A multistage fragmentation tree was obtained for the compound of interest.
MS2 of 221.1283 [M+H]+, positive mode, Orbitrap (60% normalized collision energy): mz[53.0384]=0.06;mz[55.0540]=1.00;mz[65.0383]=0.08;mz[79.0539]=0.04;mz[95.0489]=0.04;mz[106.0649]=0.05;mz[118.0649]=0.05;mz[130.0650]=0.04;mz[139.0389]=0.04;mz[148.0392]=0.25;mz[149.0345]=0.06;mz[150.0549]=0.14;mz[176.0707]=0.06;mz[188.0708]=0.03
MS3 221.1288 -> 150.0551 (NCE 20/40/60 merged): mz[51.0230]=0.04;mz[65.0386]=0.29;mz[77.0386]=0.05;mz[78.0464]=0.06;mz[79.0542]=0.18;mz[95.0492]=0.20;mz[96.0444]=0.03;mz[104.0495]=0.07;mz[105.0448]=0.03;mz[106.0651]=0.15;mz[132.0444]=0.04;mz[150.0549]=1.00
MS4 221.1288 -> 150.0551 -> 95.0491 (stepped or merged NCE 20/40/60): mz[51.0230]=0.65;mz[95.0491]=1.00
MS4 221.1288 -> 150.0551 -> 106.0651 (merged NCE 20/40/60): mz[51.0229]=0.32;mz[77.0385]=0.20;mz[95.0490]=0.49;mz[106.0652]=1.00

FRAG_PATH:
C12H17N2O2+ -(C4H9N)-> C8H8NO2+ -(C2HNO)-> C6H7O+
C12H17N2O2+ -(C4H9N)-> C8H8NO2+ -(CO2)-> C7H8N+
FORMULA: C12H16N2O2
SMILES: NC1CCN(c2ccc(C(=O)O)cc2)CC1
NAME: 4-(4-aminopiperidin-1-yl)benzoic acid
